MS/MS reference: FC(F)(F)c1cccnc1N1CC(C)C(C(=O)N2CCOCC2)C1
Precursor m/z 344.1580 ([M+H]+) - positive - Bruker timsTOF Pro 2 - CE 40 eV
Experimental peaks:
Large (over 30%): 237.084 | Medium (5 to 30%): 217.078,229.096 [C11H12F3N2+],239.080 [C14H11N2O2+],257.091 [C12H12F3N2O+] | Small (up to 5%): 189.083,197.072,209.090
